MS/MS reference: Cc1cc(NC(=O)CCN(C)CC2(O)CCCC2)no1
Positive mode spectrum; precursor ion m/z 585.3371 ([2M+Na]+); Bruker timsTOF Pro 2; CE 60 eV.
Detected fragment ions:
mz,intensity
124.113,26
142.122,216
163.051,74
175.048,999
